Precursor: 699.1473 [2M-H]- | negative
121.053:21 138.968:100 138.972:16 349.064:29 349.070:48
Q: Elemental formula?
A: C16H18N2O3S2
Q: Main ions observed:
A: 138.968 C6H3S2-
Q: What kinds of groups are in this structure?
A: carboxylic acid, amide, tertiary amine, piperazine, thiophene
Q: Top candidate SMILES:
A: O=C(O)C(C1CC1)N1CCN(C(=O)c2cc3sccc3s2)CC1
Q: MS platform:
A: Bruker timsTOF Pro 2
Q: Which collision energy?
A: 60 eV
Q: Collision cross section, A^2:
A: 255.0
